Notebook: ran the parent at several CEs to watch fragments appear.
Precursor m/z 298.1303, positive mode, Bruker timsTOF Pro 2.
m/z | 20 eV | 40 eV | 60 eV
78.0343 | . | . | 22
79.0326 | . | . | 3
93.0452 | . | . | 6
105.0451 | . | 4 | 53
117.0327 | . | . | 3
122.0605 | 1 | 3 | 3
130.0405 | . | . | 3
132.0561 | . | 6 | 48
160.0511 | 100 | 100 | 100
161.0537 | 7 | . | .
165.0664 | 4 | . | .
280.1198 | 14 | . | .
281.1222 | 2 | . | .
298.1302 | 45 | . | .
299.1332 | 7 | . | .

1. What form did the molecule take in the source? [M+H]+
2. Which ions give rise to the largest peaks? 280.1198 C15H14N5O+; 160.0511 C8H6N3O+; 132.0561 C7H6N3+; 105.0451 C6H5N2+; 78.0343 C5H4N+
3. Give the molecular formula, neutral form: C15H15N5O2
4. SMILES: COc1ccnc(CNC(=O)c2cnn3ccc(C)nc23)c1
